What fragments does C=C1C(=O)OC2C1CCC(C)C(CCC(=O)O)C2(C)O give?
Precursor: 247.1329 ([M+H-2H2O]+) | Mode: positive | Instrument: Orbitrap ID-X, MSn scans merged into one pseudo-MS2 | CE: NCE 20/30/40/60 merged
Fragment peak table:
  Ion m/z abundance
-------------------
  91.0541        31
 105.0697        27
 159.1169        37
 183.1170        39
 187.1119        45
 201.1275        92
 229.1226       100
 247.1331        76
